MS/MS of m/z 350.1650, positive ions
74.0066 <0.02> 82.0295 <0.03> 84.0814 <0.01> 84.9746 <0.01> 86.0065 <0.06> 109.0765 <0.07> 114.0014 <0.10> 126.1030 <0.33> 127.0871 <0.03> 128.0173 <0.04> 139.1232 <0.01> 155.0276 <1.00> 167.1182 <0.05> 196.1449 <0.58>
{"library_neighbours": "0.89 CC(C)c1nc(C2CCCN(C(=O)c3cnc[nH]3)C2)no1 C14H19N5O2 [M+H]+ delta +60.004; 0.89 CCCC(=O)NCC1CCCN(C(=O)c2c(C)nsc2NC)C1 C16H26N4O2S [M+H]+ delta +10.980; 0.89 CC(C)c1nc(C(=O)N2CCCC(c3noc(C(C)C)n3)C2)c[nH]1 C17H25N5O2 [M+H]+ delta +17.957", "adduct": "[M+H]+", "formula": "C16H23N5O2S", "fragments": "196.1449 C10H18N3O+, 155.0276 C6H7N2OS+, 126.1030 C6H12N3+", "rdbe": "8", "smiles": "CNc1snc(C)c1C(=O)N1CCCC(c2noc(C(C)C)n2)C1", "instrument": "Bruker timsTOF Pro 2", "collision_energy": "40 eV", "ccs": "183.6"}
